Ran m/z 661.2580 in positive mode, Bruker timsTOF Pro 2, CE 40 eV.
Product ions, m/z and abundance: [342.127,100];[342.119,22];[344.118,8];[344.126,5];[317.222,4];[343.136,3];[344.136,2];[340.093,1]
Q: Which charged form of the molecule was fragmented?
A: [2M+Na]+
Q: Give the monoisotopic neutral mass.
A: 319.1354
Q: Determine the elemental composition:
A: C16H21N3O2S
